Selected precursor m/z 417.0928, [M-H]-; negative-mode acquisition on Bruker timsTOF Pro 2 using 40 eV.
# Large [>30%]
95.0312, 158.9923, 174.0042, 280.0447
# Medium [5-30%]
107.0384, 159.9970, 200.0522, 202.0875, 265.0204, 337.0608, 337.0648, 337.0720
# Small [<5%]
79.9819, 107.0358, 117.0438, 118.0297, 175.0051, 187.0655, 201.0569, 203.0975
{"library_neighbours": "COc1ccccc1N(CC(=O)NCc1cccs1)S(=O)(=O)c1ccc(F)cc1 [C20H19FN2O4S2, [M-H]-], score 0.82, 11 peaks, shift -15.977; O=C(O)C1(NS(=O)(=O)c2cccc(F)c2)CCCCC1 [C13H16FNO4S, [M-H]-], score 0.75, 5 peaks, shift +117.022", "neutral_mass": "418.0999", "candidate_formulas": "C20H19FN2O5S (+0.5 ppm), C11H19ClF3N8O2P (-2.0 ppm), C15H14N8O7 (+3.7 ppm); 255 CHNOPSFCl formulas within 10 ppm", "formula": "C20H19FN2O5S", "fragments": "337.0648 C18H13N2O3S-, 280.0447 C13H11FNO3S-, 174.0042 C6H5FNO2S-, 158.9923 C6H4FO2S-, 95.0312 C6H4F-", "smiles": "COc1ccccc1N(CC(=O)NCc1ccco1)S(=O)(=O)c1ccc(F)cc1"}
